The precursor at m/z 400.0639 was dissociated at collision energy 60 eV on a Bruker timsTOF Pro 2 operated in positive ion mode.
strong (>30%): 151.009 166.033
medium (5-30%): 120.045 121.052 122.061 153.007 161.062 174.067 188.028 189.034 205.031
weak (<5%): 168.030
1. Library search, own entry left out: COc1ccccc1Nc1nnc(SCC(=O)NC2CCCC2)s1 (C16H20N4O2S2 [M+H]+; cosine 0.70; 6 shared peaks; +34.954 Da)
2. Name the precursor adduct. [M+H]+
3. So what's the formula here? C18H14ClN5O2S
4. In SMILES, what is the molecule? COc1ccccc1-n1cnnc1SCc1nc(-c2ccc(Cl)cc2)no1
5. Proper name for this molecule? 3-(4-chlorophenyl)-5-({[4-(2-methoxyphenyl)-4H-1,2,4-triazol-3-yl]sulfanyl}methyl)-1,2,4-oxadiazole
